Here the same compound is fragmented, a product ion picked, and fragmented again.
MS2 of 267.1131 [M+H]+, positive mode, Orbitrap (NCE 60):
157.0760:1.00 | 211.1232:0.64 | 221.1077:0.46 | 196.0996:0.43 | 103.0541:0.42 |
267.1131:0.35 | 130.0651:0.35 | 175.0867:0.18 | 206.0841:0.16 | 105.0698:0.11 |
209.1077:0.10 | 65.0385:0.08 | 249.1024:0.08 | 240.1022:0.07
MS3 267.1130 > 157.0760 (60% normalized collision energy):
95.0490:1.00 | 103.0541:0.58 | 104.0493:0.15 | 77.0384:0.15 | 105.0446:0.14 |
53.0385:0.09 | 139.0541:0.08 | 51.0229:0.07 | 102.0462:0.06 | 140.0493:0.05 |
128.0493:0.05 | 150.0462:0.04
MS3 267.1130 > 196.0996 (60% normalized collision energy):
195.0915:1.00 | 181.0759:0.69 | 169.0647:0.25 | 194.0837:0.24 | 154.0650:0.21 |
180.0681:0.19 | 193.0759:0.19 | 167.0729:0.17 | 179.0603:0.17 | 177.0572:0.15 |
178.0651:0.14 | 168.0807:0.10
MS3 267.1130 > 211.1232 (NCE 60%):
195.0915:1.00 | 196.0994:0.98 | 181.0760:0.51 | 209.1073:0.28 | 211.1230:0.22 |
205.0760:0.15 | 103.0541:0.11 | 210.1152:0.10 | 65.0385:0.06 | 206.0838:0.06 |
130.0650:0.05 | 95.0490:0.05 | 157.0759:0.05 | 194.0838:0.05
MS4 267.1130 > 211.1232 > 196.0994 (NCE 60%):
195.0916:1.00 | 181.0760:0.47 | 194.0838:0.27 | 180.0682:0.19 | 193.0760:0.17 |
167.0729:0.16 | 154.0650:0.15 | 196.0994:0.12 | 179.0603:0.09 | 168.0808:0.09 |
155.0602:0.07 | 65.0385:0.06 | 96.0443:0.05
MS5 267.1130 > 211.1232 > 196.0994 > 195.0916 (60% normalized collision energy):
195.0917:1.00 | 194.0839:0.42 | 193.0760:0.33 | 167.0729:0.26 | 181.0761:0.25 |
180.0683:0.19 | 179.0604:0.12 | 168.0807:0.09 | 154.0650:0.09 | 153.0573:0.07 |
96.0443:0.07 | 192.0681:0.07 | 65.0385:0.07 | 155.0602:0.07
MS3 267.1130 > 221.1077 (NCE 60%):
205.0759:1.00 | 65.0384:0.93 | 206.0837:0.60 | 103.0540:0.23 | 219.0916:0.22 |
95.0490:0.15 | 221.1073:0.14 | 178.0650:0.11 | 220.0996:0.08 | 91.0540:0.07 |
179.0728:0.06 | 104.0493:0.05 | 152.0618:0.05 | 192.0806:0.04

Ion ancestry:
C16H15N2O2+ -(C6H6O2)-> C10H9N2+
C16H15N2O2+ -(C2O2)-> C14H15N2+ -(CH3)-> C13H12N2+ -(H)-> C13H11N2+
C16H15N2O2+ -(CH2O2)-> C15H13N2+
Predicted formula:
C16H14N2O2
Proposed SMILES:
Cc1cc2ncc(-c3ccc(O)c(O)c3)nc2cc1C
State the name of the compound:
Tyrphostin AG1433
